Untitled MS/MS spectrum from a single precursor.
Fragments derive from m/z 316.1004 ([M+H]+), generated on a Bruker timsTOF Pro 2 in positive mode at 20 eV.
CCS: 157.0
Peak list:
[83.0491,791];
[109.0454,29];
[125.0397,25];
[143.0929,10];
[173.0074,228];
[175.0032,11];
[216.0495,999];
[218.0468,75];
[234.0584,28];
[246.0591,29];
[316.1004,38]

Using [M+H]+, the arithmetic 316.1004 - 1.0073 gives 315.0931 Da for M.
Elemental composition C14H18FNO4S (-3.0 ppm, RDBE 6), picked from 49 formulas within 10 ppm.
Fragment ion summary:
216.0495 C9H11FNO2S+, loss of C5H8O2
173.0074 C7H6FO2S+, loss of C7H13NO2
83.0491 C5H7O+, loss of C9H12FNO3S
These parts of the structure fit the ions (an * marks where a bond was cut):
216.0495 *CCN(*)S(=O)(=O)c1cccc(C)c1F
173.0074 *S(=O)(=O)c1cccc(C)c1F
83.0491 *CC1(*)CCOC1
With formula C14H18FNO4S, the structure that explains the spectrum is Cc1cccc(S(=O)(=O)N2CCOCC23CCOC3)c1F.
